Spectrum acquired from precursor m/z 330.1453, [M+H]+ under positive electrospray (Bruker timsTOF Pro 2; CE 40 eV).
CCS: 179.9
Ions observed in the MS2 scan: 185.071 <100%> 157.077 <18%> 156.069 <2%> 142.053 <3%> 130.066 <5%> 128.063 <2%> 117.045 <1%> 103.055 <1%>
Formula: C17H19N3O4
Smiles: Cc1cnn(-c2ccc(C(=O)N3CCOCC3CC(=O)O)cc2)c1
